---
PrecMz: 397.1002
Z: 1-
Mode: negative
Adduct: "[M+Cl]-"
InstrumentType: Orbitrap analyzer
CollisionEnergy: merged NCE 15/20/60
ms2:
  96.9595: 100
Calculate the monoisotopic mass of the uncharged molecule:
362.1310
Give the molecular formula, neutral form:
C18H20ClFN4O
